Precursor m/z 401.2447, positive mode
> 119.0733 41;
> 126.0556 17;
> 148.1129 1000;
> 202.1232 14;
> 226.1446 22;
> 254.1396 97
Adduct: [M+H]+
Formula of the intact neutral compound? C23H32N2O4
What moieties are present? amide, lactam, benzene ring
Structure, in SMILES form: CCCc1ccc(N2CC(C(=O)N3CCOCC4(CCOCC4)C3)CC2=O)cc1
MS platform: Bruker timsTOF Pro 2
Energy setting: 40 eV
Collision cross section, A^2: 204.7
